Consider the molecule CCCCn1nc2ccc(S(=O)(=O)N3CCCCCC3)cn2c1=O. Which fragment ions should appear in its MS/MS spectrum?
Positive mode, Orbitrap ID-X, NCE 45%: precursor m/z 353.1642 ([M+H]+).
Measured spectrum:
57.0573/0.04 (C3H7N+), 70.0650/0.06 (C4H8N+), 93.0447/0.03, 98.0963/1.00 (C6H12N+), 99.1043/0.02 (C6H13N+), 136.0505/0.20 (C6H6N3O+), 152.0454/0.13, 190.0976/0.03 (C10H12N3O+), 190.1340/0.05, 200.0125/0.04 (C6H6N3O3S+), 208.1082/0.16, 297.1017/0.04 (C12H17N4O3S+)
